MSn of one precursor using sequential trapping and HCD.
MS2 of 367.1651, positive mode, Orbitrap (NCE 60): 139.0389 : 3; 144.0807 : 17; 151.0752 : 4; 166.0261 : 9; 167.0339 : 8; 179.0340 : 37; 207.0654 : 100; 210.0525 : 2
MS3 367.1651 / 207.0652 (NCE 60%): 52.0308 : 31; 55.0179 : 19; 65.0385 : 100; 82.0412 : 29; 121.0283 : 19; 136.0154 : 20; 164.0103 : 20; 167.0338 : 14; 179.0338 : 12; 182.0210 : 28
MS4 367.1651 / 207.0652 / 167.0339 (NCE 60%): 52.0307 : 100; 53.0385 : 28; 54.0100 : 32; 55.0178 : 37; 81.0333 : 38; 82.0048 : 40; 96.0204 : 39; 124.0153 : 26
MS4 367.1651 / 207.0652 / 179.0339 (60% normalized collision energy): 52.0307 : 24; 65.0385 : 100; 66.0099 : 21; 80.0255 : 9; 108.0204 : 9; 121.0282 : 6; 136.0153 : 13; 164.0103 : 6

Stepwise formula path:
C21H23N2O4+, minus C10H12N2 gives C11H11O4+, minus C3H4 gives C8H7O4+
C21H23N2O4+, minus C10H12N2 gives C11H11O4+, minus C2H4 gives C9H7O4+
Adduct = [M+H]+
Formula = C21H22N2O4
Class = Organoheterocyclic compounds / Indoles and derivatives
Smiles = COc1cc2c(cc1C(=O)NCCc1c[nH]c3ccccc13)OCCCO2
